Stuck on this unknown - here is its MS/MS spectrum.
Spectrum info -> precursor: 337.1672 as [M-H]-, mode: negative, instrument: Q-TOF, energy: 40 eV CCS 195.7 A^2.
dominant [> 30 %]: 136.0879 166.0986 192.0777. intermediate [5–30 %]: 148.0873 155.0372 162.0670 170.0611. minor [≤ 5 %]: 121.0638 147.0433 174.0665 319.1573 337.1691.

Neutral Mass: 338.1743
Formula: C19H22N4O2
Smiles: Cn1cc(CC(=O)Nc2cc(C3CCOCC3)[nH]n2)c2ccccc21
Name: 2-(1-methyl-1H-indol-3-yl)-N-[5-(oxan-4-yl)-1H-pyrazol-3-yl]acetamide
